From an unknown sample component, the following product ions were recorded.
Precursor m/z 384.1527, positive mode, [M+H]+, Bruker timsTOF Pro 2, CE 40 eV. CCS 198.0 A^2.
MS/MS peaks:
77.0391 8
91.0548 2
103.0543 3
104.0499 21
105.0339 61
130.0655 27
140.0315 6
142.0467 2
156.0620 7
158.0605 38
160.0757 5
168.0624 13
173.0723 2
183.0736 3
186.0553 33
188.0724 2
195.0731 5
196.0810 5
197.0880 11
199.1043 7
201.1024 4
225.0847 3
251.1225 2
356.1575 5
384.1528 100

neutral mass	383.1445
precursor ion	C21H20F2N3O2+
fragments	186.0553 C11H8NO2+, 158.0605 C10H8NO+, 130.0655 C9H8N+
diagnostic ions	77.0391 = phenyl
formula	C21H19F2N3O2
rdbe	13
groups	amide, aniline nitrogen, benzene ring, piperazine, aryl fluoride
smiles	Cc1nc(-c2ccccc2)oc1C(=O)N1CCN(c2cc(F)ccc2F)CC1
name	1-(2,5-difluorophenyl)-4-(4-methyl-2-phenyl-1,3-oxazole-5-carbonyl)piperazine
